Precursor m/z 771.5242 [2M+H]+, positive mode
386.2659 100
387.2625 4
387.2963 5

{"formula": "C20H31N7O", "instrument": "Bruker timsTOF Pro 2", "collision_energy": "20 eV", "ccs": "282.3"}
